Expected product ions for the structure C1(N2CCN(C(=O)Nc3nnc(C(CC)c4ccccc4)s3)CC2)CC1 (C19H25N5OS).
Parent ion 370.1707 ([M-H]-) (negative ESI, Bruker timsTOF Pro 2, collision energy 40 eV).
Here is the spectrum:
**high [> 30 %]** 165.0781, 193.1094
**mid [5–30 %]** 137.0463, 218.0756 [C11H12N3S-], 314.1062, 342.1385 [C17H20N5OS-], 370.1697 [C19H24N5OS-]
**low [≤ 5 %]** 166.0734, 194.1073
CCS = 255.4
